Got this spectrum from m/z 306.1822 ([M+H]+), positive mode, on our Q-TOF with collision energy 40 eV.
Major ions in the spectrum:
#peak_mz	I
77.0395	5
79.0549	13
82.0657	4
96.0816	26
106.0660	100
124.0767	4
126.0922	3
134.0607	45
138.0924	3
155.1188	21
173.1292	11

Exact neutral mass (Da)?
305.1739
Precursor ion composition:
C16H24N3O3+
Peak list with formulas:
134.0607 C8H8NO+, 106.0660 C7H8N+, 96.0816 C6H10N+
How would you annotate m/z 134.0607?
C8H8NO+
Which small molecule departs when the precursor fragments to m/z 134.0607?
C8H16N2O2
Give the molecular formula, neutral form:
C16H23N3O3
Double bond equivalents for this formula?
7
Substructure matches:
amide, alcohol, piperidine
Can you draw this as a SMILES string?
CNC(=O)CC1(O)CCCN(C(=O)c2cc[nH]c2C2CC2)C1
Compound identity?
2-[1-(2-cyclopropyl-1H-pyrrole-3-carbonyl)-3-hydroxypiperidin-3-yl]-N-methylacetamide
